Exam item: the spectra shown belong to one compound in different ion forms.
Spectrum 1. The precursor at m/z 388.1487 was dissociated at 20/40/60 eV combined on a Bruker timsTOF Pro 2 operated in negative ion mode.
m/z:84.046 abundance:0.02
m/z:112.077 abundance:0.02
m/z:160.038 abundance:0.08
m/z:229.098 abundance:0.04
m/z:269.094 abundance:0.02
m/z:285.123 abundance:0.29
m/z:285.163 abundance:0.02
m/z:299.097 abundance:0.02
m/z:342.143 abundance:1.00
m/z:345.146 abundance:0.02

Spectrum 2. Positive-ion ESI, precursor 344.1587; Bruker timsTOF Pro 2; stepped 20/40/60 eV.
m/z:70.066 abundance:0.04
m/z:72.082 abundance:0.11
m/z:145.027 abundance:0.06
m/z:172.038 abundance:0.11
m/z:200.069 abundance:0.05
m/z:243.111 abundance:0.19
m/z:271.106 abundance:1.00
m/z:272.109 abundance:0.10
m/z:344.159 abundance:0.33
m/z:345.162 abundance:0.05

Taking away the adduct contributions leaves 343.1505 from 388.1487 as [M+HCOO]-, 343.1514 from 344.1587 as [M+H]+.
What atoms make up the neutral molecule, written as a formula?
C16H20F3N3O2
For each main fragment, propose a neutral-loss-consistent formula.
from the [M+HCOO]- precursor, 342.143 C16H19F3N3O2-, 285.123 C14H16F3N2O-, 229.098 C13H13N2O2-, 160.038 C7H5F3N-
Can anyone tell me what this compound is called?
N-methyl-3-[methyl({2-oxo-1-[4-(trifluoromethyl)phenyl]pyrrolidin-3-yl})amino]propanamide
Which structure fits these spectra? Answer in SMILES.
CN(CCC(=O)NC)C1CCN(c2ccc(C(F)(F)F)cc2)C1=O
